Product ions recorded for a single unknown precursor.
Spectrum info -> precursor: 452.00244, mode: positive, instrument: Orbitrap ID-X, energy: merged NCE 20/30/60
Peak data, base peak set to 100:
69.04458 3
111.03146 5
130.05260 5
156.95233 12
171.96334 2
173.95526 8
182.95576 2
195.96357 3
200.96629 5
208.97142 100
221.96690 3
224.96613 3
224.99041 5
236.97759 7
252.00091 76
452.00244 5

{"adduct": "[M+H]+", "formula": "C16H14BrN5O4S", "smiles": "Cc1ccc([N+](=O)[O-])cc1S(=O)(=O)N(C)N=Cc1cnc2ccc(Br)cn12", "name": "PIK-75"}
